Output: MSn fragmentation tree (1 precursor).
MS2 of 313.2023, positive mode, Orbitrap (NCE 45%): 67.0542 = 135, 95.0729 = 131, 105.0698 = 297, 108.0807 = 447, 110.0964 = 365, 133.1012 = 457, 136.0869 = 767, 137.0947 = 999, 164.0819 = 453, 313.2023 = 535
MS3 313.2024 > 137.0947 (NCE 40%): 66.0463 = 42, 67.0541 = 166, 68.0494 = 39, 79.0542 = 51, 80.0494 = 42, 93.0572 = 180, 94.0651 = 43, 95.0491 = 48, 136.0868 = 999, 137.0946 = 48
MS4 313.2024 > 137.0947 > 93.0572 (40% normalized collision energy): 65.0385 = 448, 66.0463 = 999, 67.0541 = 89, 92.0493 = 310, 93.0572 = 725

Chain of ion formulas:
C18H25N4O+ -(C11H14NO)-> C7H11N3+ -(CH4N2)-> C6H7N+
Ion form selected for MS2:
[M+H]+
Proposed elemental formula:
C18H24N4O
Please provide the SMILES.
CCc1ccc(CCNC(=O)C2CCCc3nnn(C)c32)cc1
What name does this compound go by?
N-[2-(4-ethylphenyl)ethyl]-1-methyl-4,5,6,7-tetrahydro-1H-1,2,3-benzotriazole-7-carboxamide
